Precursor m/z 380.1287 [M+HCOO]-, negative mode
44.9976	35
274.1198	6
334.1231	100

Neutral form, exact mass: 335.1304. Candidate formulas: C16H21N3O3S (+0.4 ppm), C14H23F2N3S2 (+1.0 ppm), C9H21N9OS2 (-1.6 ppm), C9H15F6N7 (+3.5 ppm), C14H26NO4PS (-4.5 ppm); 30 CHNOPSFCl formulas within 5 ppm. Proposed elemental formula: C16H21N3O3S. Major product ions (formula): 334.1231 C16H20N3O3S-, 274.1198 C14H16N3O3-. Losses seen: CH2O2 (formic acid from the adduct) to 334.1231. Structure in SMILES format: Cc1noc(C)c1C(=O)NCC(c1ccoc1)N1CCSCC1. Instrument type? Orbitrap ID-X. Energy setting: NCE 20%.
